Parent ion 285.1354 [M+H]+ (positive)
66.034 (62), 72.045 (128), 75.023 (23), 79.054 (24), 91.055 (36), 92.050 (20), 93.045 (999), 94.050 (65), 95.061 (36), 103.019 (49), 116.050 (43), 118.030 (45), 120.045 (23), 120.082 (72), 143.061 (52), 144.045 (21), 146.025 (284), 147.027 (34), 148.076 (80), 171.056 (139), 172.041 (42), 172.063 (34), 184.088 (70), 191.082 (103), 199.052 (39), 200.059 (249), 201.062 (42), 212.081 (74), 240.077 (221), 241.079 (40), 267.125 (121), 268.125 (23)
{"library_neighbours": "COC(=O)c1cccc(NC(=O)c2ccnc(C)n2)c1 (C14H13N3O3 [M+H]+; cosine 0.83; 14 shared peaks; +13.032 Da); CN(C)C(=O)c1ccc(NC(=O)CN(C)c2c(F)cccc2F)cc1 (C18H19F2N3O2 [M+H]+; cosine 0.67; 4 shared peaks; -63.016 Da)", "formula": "C15H16N4O2", "fragments": "240.077 C13H10N3O2+, 146.025 C8H4NO2+, 93.045 C5H5N2+", "neutral_losses": "C2H7N (dimethylamine or ethylamine) to 240.077", "groups": "amide, benzene ring, pyrimidine", "smiles": "Cc1nccc(C(=O)Nc2cccc(C(=O)N(C)C)c2)n1", "name": "N-[3-(dimethylcarbamoyl)phenyl]-2-methylpyrimidine-4-carboxamide", "instrument": "Bruker timsTOF Pro 2", "collision_energy": "40 eV", "ccs": "172.2"}
